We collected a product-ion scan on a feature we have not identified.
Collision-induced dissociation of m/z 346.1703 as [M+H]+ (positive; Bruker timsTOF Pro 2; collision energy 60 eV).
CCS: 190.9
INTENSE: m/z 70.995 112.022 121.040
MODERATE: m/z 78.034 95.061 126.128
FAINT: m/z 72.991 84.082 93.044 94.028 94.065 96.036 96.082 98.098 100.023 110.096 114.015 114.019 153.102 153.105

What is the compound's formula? C17H23N5OS. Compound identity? 3-({1-[(2-methyl-1,3-thiazol-4-yl)methyl]piperidin-4-yl}methyl)-1-(pyridin-3-yl)urea. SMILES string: Cc1nc(CN2CCC(CNC(=O)Nc3cccnc3)CC2)cs1.
